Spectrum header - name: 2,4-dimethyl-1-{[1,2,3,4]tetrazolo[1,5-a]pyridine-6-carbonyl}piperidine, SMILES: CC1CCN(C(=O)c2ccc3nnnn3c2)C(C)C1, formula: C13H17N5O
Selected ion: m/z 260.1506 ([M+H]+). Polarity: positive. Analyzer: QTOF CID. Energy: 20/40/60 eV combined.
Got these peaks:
66.0337 / 5; 70.0651 / 13; 82.0648 / 2; 92.0377 / 2; 92.0499 / 2; 93.0448 / 20; 96.0444 / 3; 96.0814 / 9; 107.0498 / 2; 107.0606 / 4; 110.0600 / 20; 110.0975 / 2; 112.1124 / 100; 121.0402 / 16; 121.0765 / 7; 138.0920 / 18; 204.1506 / 2; 232.1448 / 4; 260.1502 / 6
